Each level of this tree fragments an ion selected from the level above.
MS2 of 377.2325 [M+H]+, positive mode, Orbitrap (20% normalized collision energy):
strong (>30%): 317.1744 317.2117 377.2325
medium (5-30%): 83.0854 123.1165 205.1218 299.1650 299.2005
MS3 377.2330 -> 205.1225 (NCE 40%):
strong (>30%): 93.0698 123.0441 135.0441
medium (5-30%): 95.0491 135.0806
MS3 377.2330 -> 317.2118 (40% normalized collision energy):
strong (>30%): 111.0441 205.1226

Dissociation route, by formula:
C22H33O5+ -(C9H16O3)-> C13H17O2+
C22H33O5+ -(C2H4O2)-> C20H29O3+
What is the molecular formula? C22H32O5. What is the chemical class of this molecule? Diterpenoids. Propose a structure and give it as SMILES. CC(=O)OCC(=CC(=O)O)CCC1C(C)=CC(=O)C2C(C)(C)CCCC12C. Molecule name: 16-Acetoxy-6-oxo-7,13-labdadien-15-oic acid.
